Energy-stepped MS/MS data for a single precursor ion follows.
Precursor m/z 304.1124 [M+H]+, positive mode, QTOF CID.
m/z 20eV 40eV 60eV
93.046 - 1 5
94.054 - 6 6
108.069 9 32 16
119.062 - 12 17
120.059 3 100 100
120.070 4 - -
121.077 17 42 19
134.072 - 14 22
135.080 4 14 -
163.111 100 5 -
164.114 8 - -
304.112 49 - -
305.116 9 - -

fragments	134.072 C7H8N3+, 121.077 C7H9N2+, 119.062 C7H7N2+, 108.069 C6H8N2+
formula	C15H17N3O2S
smiles	C1CCN(c2ncccc2NS(=O)(=O)c2ccccc2)C1
